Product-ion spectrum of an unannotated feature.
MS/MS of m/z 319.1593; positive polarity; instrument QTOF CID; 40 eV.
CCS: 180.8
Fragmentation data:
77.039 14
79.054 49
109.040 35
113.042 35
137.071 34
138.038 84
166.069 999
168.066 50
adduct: [M+H]+
precursor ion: C16H23N4OS+
formula: C16H22N4OS
smiles: CCn1nc(C)cc1C(=O)NC(C)c1nc2c(s1)CCCC2
